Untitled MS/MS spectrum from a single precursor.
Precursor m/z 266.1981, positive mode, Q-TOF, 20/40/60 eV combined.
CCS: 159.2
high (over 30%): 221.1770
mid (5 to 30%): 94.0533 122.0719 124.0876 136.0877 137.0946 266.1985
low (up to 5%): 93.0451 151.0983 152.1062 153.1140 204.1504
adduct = [M+H]+
fragments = 221.1770 C12H21N4+, 136.0877 C7H10N3+, 124.0876 C6H10N3+, 122.0719 C6H8N3+, 94.0533 C5H6N2+
neutral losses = CH3NO (formamide (or NH3 + CO)) to 221.1770
formula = C13H23N5O
groups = amide, secondary amine, aniline nitrogen, pyrimidine
smiles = CN(C)c1nccc(CNC(C(N)=O)C(C)(C)C)n1
